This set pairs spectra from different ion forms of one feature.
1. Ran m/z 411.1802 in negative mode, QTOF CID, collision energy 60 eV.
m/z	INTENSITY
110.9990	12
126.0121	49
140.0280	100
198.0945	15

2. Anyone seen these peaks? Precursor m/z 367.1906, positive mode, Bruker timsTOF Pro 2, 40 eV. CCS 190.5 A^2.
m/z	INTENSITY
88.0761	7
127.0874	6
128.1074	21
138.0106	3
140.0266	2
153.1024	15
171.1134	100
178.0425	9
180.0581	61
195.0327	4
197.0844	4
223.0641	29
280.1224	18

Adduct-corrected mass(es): 366.1820 from 411.1802 as [M+HCOO]-; 366.1833 from 367.1906 as [M+H]+.
FORMULA	C18H27ClN4O2
FRAGMENTS	from the [M+H]+ precursor, 280.1224 C14H19ClN3O+; 223.0641 C11H12ClN2O+; 180.0581 C10H11ClN+; 171.1134 C8H15N2O2+; 128.1074 C7H14NO+
SMILES	CC(CNC(=O)NC1CCN(c2ccc(Cl)cc2)C1)N1CCOCC1
